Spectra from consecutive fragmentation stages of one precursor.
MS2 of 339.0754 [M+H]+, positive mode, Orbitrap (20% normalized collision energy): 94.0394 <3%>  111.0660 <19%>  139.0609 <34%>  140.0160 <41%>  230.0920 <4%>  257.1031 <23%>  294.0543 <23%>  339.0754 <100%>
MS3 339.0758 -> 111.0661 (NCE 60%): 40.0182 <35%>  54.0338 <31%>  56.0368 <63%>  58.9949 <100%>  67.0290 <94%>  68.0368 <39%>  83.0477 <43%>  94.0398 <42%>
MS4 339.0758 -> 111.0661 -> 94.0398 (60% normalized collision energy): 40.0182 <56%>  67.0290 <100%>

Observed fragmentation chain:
C13H15N4O5S+ -(C9H8O5S)-> C4H7N4+ -(H3N)-> C4H4N3+
- Suggest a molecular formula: C13H14N4O5S
- Name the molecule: 4-{[1-(carbamoylmethyl)-1H-pyrazol-4-yl]sulfamoyl}-2-methylbenzoic acid
- Identify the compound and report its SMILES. NC(=O)Cn1cc(NS(=O)(=O)c2ccc(C(=O)O)c(C)c2)cn1
